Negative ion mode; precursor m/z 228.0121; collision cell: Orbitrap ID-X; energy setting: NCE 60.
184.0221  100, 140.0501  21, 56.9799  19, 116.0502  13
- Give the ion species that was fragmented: [M-H]-
- Formula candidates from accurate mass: C12H7NO2S (-1.6 ppm), C7H8ClN5S (+2.1 ppm), C10HF2N5 (-2.7 ppm), C9H5F2NO4 (+3.1 ppm), C5H10ClFN3O2P (+4.6 ppm); 8 CHNOPSFCl formulas within 5 ppm
- From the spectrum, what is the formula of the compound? C12H7NO2S
- For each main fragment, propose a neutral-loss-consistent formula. 184.0221 C11H6NS-
- Structure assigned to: Thieno[2,3-b]quinoline-2-carboxylic acid
- Can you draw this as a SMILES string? O=C(O)c1cc2cc3ccccc3nc2s1
